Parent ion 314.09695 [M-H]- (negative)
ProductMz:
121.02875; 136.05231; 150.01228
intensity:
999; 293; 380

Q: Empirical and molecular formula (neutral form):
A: C16H17N3O2S
Q: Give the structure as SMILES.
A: COc1ccc(CCNc2ncnc3sccc23)cc1OC
Q: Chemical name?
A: N-[2-(3,4-dimethoxyphenyl)ethyl]thieno[2,3-d]pyrimidin-4-amine
Q: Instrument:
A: Orbitrap ID-X
Q: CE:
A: NCE 60%
